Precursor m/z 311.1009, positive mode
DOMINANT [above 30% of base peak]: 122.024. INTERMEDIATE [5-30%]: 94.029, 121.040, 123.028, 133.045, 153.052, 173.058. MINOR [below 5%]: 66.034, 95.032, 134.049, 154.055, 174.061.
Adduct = [M+H]+
Neutral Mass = 310.0929
Formula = C15H13F3N2O2
Smiles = O=C(NCCc1ccc(C(F)(F)F)cc1)c1cccnc1O
Instrument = Bruker timsTOF Pro 2
Collision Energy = 40 eV
Ccs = 167.3
